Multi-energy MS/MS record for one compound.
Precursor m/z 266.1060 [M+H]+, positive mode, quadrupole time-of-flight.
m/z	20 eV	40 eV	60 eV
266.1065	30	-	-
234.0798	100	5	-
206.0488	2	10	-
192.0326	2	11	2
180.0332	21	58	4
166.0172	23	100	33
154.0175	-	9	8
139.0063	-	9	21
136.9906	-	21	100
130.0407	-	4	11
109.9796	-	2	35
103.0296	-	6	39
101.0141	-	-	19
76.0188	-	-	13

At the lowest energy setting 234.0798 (C12H13ClN3+) is the base peak; at the highest, 136.9906 (C6H2ClN2+) is.
1. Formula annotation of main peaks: 234.0798 C12H13ClN3+; 192.0326 C9H7ClN3+; 180.0332 C8H7ClN3+; 166.0172 C7H5ClN3+; 139.0063 C6H4ClN2+; 136.9906 C6H2ClN2+; 130.0407 C7H4N3+; 109.9796 C5HClN+
2. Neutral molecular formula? C13H16ClN3O
3. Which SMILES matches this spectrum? N#Cc1cnc(N2CCC(COC)CC2)c(Cl)c1
